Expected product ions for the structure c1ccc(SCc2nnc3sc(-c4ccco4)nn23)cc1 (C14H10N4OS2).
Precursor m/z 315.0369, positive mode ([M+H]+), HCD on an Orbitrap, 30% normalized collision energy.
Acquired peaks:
83.990 0.84,
105.033 0.02,
110.990 0.03,
205.018 1.00 "C8H5N4OS+",
206.026 0.23 "C8H6N4OS+",
315.037 0.08 "C14H11N4OS2+"
